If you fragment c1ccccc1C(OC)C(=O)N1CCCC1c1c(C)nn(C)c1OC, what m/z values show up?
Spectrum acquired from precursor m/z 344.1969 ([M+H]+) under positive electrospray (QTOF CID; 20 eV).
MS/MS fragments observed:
strong (>30%): 121.066 [C8H9O+] 344.197 [C19H26N3O3+]
medium (5-30%): 215.118 243.113 218.118 [C13H16NO2+] 156.103
weak (<5%): 312.171 [C18H22N3O2+] 139.087 [C7H11N2O+] 190.123 [C12H16NO+] 127.087 [C6H11N2O+]
